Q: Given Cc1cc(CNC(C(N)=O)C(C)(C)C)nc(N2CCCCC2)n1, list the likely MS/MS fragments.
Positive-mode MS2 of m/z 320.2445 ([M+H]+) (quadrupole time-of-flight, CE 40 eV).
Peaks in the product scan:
strong (>30%): 275.2237 [C16H27N4+] 191.1423
medium (5-30%): 206.1528 207.1608 [C11H19N4+] 190.1347 [C11H16N3+] 205.1449 [C11H17N4+] 178.1344 [C10H16N3+] 162.1032 [C9H12N3+]
weak (<5%): 258.1960 [C16H24N3+] 123.0794 84.0804 [C5H10N+]
